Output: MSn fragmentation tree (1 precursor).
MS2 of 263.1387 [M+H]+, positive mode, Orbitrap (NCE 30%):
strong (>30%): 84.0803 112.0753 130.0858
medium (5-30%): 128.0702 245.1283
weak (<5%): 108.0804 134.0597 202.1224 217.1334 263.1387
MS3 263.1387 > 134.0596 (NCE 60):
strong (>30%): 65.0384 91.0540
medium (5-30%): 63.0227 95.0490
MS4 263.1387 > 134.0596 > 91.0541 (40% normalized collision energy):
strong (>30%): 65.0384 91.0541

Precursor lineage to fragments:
C14H19N2O3+ -(C6H11NO2)-> C8H8NO+ -(CHNO)-> C7H7+
Based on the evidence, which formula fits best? C14H18N2O3. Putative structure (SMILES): Cc1cccc(NC(=O)N2CCCC(C(=O)O)C2)c1.
